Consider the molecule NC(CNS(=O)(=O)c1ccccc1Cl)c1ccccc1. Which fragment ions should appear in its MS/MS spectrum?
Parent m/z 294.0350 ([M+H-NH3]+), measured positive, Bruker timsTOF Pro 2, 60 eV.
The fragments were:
Big peaks [>30%]: m/z 110.9995 [C6H4Cl+]
Mid-size peaks [5-30%]: m/z 74.0147 [C6H2+]; 75.0230 [C6H3+]; 91.0553 [C7H7+]; 111.0033; 118.0648 [C8H8N+]; 151.0544; 178.0639
CCS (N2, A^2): 158.4
